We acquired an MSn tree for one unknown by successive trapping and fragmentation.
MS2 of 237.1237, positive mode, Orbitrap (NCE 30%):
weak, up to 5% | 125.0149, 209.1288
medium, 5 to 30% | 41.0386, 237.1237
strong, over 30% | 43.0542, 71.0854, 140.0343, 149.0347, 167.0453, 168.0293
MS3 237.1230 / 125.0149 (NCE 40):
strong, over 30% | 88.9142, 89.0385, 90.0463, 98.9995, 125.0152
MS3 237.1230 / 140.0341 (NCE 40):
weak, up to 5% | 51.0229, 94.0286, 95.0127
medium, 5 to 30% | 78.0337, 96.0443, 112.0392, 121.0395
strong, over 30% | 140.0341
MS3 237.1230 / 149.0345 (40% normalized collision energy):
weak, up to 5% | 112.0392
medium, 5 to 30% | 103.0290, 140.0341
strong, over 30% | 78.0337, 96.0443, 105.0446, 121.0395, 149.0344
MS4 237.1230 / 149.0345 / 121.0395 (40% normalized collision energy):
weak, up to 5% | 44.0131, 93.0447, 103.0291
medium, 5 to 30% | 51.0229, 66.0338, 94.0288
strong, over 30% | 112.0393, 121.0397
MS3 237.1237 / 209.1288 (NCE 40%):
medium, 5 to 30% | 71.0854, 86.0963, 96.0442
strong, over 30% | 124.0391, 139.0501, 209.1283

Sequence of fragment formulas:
C12H17N2O3+, minus C5H12O gives C7H5N2O2+, minus CO gives C6H5N2O+
C12H17N2O3+, minus CO gives C11H17N2O2+
- Precursor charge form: [M+H]+
- Write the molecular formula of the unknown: C12H16N2O3
- Output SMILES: CC(C)(C)CNC(=O)c1ccc(C(=O)O)cn1
- What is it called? 6-[(2,2-dimethylpropyl)carbamoyl]pyridine-3-carboxylic acid
